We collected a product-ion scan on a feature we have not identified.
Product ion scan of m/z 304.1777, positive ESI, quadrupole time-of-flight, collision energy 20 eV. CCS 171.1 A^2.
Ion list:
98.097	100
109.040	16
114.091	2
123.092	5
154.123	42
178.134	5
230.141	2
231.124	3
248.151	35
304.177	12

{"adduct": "[M+H]+", "formula": "C15H21N5O2", "smiles": "CCC(=O)N1CCCCCC1c1noc(-c2cnn(C)c2)n1"}
